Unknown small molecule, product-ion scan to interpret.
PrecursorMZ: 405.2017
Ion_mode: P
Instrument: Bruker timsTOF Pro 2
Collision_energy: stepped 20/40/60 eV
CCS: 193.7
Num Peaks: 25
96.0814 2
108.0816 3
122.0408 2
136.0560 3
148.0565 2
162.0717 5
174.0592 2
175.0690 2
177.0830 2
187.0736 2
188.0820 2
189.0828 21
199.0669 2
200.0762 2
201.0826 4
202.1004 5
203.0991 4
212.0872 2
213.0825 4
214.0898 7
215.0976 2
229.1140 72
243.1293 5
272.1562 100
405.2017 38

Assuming [M+H]+, subtracting the adduct gives 405.2017 - 1.0073 = 404.1944 Da for the neutral.
Of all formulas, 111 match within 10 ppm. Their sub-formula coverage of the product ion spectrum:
C20H23F3N6 +2.0 ppm, 99%
C13H31F2N6O2PS +2.3 ppm, 84%
C14H28N8O4S -2.5 ppm, 98%
C20H23F3N6 (+2.0 ppm, RDBE 11) gives the best fit to the product ions.
Peak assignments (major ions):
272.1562 C16H19FN3+, loss of C4H5F2N3
243.1293 C15H16FN2+, loss of C5H8F2N4
229.1140 C14H14FN2+, loss of C6H10F2N4
213.0825 C13H10FN2+, loss of C7H14F2N4
203.0991 C12H12FN2+, loss of C8H12F2N4
201.0826 C12H10FN2+, loss of C8H14F2N4
189.0828 C11H10FN2+, loss of C9H14F2N4
Structure: CC1(C)Cc2c(cnn2-c2ccccc2F)CN(Cc2ncnn2CC(F)F)C1 (C20H23F3N6).
